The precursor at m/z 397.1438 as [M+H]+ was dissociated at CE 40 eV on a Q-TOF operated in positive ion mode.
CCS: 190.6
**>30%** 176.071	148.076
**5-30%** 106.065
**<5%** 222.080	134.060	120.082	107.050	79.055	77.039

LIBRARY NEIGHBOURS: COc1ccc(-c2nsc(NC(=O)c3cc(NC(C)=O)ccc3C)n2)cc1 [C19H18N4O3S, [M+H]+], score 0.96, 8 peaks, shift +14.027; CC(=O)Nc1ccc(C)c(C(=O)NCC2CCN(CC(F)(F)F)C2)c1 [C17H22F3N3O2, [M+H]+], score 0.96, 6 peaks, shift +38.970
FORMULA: C21H21ClN4O2
SMILES: CC(=O)Nc1ccc(C)c(C(=O)Nc2c(C)c(C)nn2-c2ccc(Cl)cc2)c1
